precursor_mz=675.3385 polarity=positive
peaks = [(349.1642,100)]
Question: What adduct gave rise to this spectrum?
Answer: [2M+Na]+
Question: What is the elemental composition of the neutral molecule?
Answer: C18H22N4O2
Question: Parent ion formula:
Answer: C36H44N8NaO4+
Question: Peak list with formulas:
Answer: 349.1642 C18H22N4NaO2+
Question: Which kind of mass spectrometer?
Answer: Bruker timsTOF Pro 2
Question: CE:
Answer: stepped 20/40/60 eV
Question: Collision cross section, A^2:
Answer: 272.1
